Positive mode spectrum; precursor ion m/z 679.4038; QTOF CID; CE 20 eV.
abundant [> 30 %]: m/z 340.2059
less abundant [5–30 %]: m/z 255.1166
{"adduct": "[2M+H]+", "formula": "C17H29N3O2S", "precursor_ion": "C34H59N6O4S2+", "smiles": "O=C(NC1CCCC1)NC1CCC(C(=O)N2CCSCC2)CC1", "name": "3-cyclopentyl-1-[4-(thiomorpholine-4-carbonyl)cyclohexyl]urea"}
